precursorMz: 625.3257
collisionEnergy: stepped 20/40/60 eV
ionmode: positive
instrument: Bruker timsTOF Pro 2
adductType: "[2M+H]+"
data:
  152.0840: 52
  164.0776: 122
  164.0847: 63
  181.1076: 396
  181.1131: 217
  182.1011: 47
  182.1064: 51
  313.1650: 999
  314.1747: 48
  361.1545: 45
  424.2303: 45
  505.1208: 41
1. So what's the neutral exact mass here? 312.1586
2. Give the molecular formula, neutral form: C17H20N4O2
3. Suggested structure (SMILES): O=C(NC1CCN(C(=O)CCc2ccccc2)C1)c1cc[nH]n1
